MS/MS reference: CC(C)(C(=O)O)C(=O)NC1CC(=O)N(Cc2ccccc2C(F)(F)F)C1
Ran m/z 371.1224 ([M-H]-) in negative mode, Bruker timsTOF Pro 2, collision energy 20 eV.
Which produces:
m/z: 86.0613, i: 36; m/z: 159.0427, i: 3; m/z: 240.0642, i: 100; m/z: 241.0619, i: 18; m/z: 327.1321, i: 3; m/z: 371.1222, i: 4
CCS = 179.9
